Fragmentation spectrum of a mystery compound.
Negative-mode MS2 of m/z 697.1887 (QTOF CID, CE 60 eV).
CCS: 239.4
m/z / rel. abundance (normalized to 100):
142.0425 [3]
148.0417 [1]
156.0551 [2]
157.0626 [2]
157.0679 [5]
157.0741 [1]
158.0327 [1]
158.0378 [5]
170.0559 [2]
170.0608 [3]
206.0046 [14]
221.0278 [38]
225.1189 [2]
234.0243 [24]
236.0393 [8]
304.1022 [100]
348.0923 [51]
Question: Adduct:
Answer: [2M-H]-
Question: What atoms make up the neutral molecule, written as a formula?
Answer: C17H19NO5S
Question: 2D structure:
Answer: COc1ccc(S(=O)(=O)N2CCC(C(=O)O)CC2)c2ccccc12
